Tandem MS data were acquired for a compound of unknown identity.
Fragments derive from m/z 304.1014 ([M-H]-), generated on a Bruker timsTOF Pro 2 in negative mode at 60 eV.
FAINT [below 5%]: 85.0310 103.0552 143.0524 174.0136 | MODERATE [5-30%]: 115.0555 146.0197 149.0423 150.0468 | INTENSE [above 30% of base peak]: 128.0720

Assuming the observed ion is [M-H]-, M is 304.1014 + 1.0073 = 305.1087 Da.
Accurate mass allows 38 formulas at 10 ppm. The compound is C16H19NO3S (+0.4 ppm, 8 rings plus double bonds).
Peak-by-peak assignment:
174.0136 C10H6OS-, loss of C6H12NO2
149.0423 C9H9S-, loss of C7H9NO3
146.0197 C9H6S-, loss of C7H12NO3
128.0720 C6H10NO2-, loss of C10H8OS
115.0555 C9H7-, loss of C7H11NO3S
Fragment-to-structure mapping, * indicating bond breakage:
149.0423 *C1SCCc2ccccc21
128.0720 *N1CCC(C)(C(=O)O)C1
Record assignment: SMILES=CC1(C(=O)O)CCN(C(=O)C2SCCc3ccccc32)C1; formula=C16H19NO3S
